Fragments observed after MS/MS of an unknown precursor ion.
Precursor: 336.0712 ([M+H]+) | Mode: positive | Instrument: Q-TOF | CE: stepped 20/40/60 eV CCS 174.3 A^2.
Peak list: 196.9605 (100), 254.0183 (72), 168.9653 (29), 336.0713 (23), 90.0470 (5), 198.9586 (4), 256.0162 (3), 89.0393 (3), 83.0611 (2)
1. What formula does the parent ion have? C15H19BrN3O+
2. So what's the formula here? C15H18BrN3O
3. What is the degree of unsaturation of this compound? 8
4. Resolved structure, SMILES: Cc1cc(C(=O)NCCCn2ccnc2C)ccc1Br
